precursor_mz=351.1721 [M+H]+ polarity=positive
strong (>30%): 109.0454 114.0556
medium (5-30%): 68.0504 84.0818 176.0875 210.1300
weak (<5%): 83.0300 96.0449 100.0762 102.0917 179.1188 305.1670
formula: C18H23FN2O4
fragments: 305.1670 C17H22FN2O2+; 210.1300 C12H17FNO+; 176.0875 C11H11FN+; 114.0556 C5H8NO2+; 109.0454 C7H6F+; 96.0449 C5H6NO+; 84.0818 C5H10N+; 68.0504 C4H6N+
neutral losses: CH2O2 (formic acid (or H2O + CO)) to 305.1670
smiles: O=C(O)C1CCC(C(=O)N2CCC(OCc3ccc(F)cc3)CC2)N1
instrument: Bruker timsTOF Pro 2
collision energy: 40 eV
ccs: 173.1
